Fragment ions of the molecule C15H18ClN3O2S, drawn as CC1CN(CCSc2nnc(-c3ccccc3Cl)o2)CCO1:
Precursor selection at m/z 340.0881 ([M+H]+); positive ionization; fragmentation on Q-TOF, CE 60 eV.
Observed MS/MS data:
Weak, up to 5%: m/z 72.081 86.060 100.076 100.112 110.097
Medium, 5 to 30%: m/z 70.066 82.066 84.081 98.061 98.097 102.001 113.084
Strong, over 30%: m/z 128.107
